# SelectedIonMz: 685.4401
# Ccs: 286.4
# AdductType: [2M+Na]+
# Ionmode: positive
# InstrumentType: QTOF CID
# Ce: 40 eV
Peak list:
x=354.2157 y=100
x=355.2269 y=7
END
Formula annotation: C19H29N3O2. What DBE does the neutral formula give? 7.
